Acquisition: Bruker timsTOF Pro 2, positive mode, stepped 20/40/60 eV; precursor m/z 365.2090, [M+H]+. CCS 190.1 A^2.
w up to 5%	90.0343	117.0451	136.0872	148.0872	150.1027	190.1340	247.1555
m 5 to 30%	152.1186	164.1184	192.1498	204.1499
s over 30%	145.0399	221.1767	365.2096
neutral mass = 364.2012
fragments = 221.1767 C12H21N4+; 204.1499 C12H18N3+; 192.1498 C11H18N3+; 164.1184 C9H14N3+; 152.1186 C8H14N3+; 145.0399 C8H5N2O+; 136.0872 C7H10N3+; 90.0343 C6H4N+
formula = C20H24N6O
rdbe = 12
smiles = C1CC(c2nnc3n2CCCCC3)CN(C(=O)c2n[nH]c3ccccc23)C1
